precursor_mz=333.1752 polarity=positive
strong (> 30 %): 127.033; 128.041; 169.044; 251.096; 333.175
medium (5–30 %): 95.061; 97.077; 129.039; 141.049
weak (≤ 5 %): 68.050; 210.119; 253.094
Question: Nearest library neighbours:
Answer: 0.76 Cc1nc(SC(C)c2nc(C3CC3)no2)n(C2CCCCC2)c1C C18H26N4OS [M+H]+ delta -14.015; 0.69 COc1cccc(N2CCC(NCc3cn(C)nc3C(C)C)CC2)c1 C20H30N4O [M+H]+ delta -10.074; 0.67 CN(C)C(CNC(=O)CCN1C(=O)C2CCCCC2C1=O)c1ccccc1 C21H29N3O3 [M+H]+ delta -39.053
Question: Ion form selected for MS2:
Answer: [M+H]+
Question: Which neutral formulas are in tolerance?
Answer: C17H24N4OS (+2.5 ppm), C11H27Cl2FN6 (+6.3 ppm), C14H20N8O2 (-9.0 ppm); 36 CHNOPSFCl formulas within 10 ppm
Question: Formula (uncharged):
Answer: C17H24N4OS
Question: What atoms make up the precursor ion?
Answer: C17H25N4OS+
Question: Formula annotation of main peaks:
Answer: 251.096 C11H15N4OS+, 210.119 C11H18N2S+, 141.049 C6H9N2S+, 128.041 C5H8N2S+, 127.033 C5H7N2S+, 97.077 C5H9N2+, 95.061 C5H7N2+
Question: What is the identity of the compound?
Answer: 5-{[(1-cyclohexyl-4,5-dimethyl-1H-imidazol-2-yl)sulfanyl]methyl}-3-cyclopropyl-1,2,4-oxadiazole
Question: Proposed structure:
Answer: Cc1nc(SCc2nc(C3CC3)no2)n(C2CCCCC2)c1C
Question: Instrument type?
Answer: Bruker timsTOF Pro 2
Question: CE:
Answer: 20/40/60 eV combined
Question: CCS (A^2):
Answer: 181.8
